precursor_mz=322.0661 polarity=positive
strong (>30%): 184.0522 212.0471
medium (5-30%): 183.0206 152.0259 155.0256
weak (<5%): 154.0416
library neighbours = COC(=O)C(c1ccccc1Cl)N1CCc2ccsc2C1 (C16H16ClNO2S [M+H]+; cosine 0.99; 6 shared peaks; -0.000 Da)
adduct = [M+H]+
neutral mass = 321.0590
formula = C16H16ClNO2S
groups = ester, methoxy, tertiary amine, benzene ring, thiophene, aryl chloride
name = clopidogrel
smiles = c1ccc(C(C(=O)OC)N2CCc3sccc3C2)c(Cl)c1
instrument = Orbitrap ID-X
collision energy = NCE 30%
